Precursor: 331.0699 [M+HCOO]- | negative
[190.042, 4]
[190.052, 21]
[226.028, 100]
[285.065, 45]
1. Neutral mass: 286.0720
2. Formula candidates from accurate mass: C12H15ClN2O4 (-1.2 ppm), C9H18O8S (-1.9 ppm), C8H16F2N4OS2 (-5.8 ppm), C18H10N2O2 (-8.8 ppm), C15H17Cl2F (+9.0 ppm); 45 CHNOPSFCl formulas within 10 ppm
3. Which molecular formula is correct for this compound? C12H15ClN2O4
4. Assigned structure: NC(=O)CC1(O)CCCN(C(=O)c2ccc(Cl)o2)C1
5. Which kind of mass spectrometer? Bruker timsTOF Pro 2
6. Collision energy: 20 eV
7. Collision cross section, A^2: 171.6
